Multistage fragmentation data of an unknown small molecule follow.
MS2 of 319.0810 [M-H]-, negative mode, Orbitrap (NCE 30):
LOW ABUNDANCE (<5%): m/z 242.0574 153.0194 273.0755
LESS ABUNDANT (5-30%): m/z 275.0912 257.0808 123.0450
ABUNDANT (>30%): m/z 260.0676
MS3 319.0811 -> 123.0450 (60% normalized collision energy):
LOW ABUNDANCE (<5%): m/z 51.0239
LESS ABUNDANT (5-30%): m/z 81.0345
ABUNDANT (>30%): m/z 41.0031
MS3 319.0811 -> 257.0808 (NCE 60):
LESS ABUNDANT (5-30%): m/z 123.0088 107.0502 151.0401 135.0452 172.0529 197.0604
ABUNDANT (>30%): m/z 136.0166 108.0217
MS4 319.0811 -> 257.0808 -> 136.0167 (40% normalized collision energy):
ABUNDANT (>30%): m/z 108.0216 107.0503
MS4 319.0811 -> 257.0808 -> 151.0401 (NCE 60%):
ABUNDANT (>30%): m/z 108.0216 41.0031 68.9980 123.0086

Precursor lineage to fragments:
C16H15O7- -(C9H8O5)-> C7H7O2-
C16H15O7- -(CH2O3)-> C15H13O4- -(C8H9O)-> C7H4O3-
C16H15O7- -(CH2O3)-> C15H13O4- -(C7H6O)-> C8H7O3-
Q: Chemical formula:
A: C16H16O7
Q: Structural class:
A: Diphenylethers
Q: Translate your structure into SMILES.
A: c1c(OC)cc(O)c(Oc2cc(C)cc(O)c2C(=O)O)c1CO
Q: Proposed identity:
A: barceloneic acid A
